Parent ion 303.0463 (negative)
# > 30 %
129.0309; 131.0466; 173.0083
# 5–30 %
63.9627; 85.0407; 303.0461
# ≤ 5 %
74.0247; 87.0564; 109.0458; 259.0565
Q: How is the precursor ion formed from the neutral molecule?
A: [M-H]-
Q: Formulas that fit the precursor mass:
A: C11H13FN2O5S (+2.2 ppm), C13H10FN4O2P (+3.4 ppm), C7H4F4N10 (-6.8 ppm), C13H11F3O5 (-7.5 ppm); 71 CHNOPSFCl formulas within 10 ppm
Q: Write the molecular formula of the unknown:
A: C11H13FN2O5S
Q: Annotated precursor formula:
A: C11H12FN2O5S-
Q: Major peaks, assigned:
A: 173.0083 C7H6FO2S-, 131.0466 C4H7N2O3-, 129.0309 C4H5N2O3-, 87.0564 C3H7N2O-, 85.0407 C3H5N2O-, 74.0247 C2H4NO2-, 63.9627 O2S-
Q: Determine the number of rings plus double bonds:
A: 6
Q: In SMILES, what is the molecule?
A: O=C(O)CNC(=O)CNS(=O)(=O)Cc1ccc(F)cc1
Q: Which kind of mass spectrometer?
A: Bruker timsTOF Pro 2
Q: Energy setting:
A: stepped 20/40/60 eV
Q: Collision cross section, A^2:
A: 162.3
